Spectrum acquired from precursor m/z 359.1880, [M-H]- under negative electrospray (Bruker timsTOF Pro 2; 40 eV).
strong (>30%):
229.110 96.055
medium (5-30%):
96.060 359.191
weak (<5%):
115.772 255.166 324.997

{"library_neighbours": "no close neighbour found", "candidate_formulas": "C22H24N4O (+0.7 ppm), C13H31Cl2FN6 (-5.1 ppm), C15H29N4O4P (+7.3 ppm); 51 CHNOPSFCl formulas within 10 ppm", "formula": "C22H24N4O", "groups": "amide, benzene ring, pyridine, pyrazole", "name": "N-[4-methyl-1-(1,2,3,4-tetrahydronaphthalen-1-yl)-1H-pyrazol-5-yl]-3-(pyridin-3-yl)propanamide", "smiles": "Cc1cnn(C2CCCc3ccccc32)c1NC(=O)CCc1cccnc1"}
